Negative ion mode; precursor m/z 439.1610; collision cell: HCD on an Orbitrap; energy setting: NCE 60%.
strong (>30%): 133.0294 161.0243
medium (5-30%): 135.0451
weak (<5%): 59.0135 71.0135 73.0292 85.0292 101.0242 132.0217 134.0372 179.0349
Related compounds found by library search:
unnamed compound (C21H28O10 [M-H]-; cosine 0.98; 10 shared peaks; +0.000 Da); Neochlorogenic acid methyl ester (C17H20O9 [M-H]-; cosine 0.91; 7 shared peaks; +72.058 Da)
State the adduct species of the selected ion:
[M-H]-
Neutral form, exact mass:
440.1682
Formulas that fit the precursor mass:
C21H28O10 (+0.1 ppm), C17H30ClF5N2OS (-1.1 ppm), C21H27F2N2O4P (+1.4 ppm), C14H28N6O8S (-1.5 ppm); 105 CHNOPSFCl formulas within 5 ppm
Formula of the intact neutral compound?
C21H28O10
Proposed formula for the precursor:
C21H27O10-
Do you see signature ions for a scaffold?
59.0135 = acetate or sugar cross-ring ion
Any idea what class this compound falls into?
Hydroxycinnamic acids and derivatives
Assigned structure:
O=C(C=Cc1ccc(O)c(O)c1)OC1C(OC2CCCCC2O)OC(CO)C(O)C1O
What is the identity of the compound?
Grandidentoside
Where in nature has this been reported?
Populus grandidentata
